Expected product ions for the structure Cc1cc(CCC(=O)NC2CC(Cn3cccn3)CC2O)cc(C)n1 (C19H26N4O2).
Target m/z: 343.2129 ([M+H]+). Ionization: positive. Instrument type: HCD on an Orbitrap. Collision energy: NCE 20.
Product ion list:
mzs <- c(343.213, 325.202)
intensities <- c(100, 9)
annotation <- c("C19H27N4O2+", "C19H25N4O+")
